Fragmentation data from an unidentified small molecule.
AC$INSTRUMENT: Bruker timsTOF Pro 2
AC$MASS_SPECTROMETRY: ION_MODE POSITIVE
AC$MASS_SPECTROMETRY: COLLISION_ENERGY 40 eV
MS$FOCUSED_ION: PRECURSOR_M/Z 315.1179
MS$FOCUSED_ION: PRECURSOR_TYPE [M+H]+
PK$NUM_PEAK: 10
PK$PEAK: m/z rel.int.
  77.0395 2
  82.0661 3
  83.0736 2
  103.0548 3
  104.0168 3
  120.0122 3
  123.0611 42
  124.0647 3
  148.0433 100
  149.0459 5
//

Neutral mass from [M+H]+: 315.1179 - 1.0073 = 314.1106 Da.
Of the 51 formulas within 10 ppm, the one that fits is C14H19FN2O3S (+1.9 ppm, RDBE 6).
How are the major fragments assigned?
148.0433 C5H10NO2S+, loss of C9H10FNO
123.0611 C8H8F+, loss of C6H12N2O3S
104.0168 C3H6NOS+, loss of C11H14FNO2
Each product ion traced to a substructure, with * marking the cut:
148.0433 *CN1CCS(=O)(=O)CC1
123.0611 *Cc1ccc(C)c(F)c1
Annotation: Cc1ccc(CNC(=O)CN2CCS(=O)(=O)CC2)cc1F, C14H19FN2O3S
Closely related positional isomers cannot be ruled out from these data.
